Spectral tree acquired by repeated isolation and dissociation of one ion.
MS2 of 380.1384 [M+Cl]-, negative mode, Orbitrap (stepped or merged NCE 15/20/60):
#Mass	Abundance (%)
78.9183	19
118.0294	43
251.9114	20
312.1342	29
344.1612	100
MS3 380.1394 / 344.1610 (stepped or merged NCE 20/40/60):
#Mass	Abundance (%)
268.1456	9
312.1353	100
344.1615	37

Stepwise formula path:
C18H23ClN3O4-, minus ClH gives C18H22N3O4-
{"formula": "C18H23N3O4", "smiles": "CCC(CC)n1nccc1C(=O)NC(C(=O)OC)c1cccc(O)c1"}
